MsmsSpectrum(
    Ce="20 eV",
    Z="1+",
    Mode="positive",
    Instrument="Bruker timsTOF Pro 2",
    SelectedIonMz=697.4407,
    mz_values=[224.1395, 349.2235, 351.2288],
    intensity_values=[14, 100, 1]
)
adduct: [2M+H]+
neutral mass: 348.2161
precursor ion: C36H57N8O6+
fragments: 349.2235 C18H29N4O3+; 224.1395 C11H18N3O2+
formula: C18H28N4O3
rdbe: 7
groups: amide; urea; piperazine
smiles: C(C)(C)c1cc(C(=O)N2CCN(C(=O)NC3CCCCC3)CC2)no1
